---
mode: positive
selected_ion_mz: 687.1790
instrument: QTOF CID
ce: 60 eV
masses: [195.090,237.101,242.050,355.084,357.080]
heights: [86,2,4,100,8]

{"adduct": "[2M+Na]+", "formula": "C15H16N4O3S", "fragments": "195.090 C11H12N2Na+", "smiles": "n1(-c2cccc(C)c2C)ccnc1S(=O)(=O)Cc1noc(C)n1"}
